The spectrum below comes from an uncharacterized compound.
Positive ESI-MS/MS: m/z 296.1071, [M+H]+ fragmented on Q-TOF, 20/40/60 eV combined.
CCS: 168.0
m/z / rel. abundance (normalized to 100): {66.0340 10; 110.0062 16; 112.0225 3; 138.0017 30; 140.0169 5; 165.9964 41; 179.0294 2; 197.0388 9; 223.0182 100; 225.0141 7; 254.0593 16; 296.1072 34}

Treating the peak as [M+H]+ leaves a neutral of 296.1071 - 1.0073 = 295.0998 Da.
We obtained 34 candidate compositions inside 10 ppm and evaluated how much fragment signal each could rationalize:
C7H16F3N3O6 +2.4 ppm, 59%
C13H17N3O3S +2.6 ppm, 96%
C11H19F2N3S2 +3.3 ppm, 61%
C11H19FNO5P +4.5 ppm, 57%
C8H18ClN7OS +5.5 ppm, 84%
Highest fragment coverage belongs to C13H17N3O3S, which deviates by +2.6 ppm and has RDBE 7.
How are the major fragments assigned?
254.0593 C10H12N3O3S+, loss of propene (C3H6)
223.0182 C9H7N2O3S+, loss of C4H11N
197.0388 C8H9N2O2S+, loss of C5H9NO
165.9964 C7H4NO2S+, loss of C6H14N2O
66.0340 C4H4N+, loss of C9H14N2O3S
Best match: CC(C)N(C)C(=O)c1cc2c(=O)n(C)c(=O)n(C)c2s1 [C13H17N3O3S]
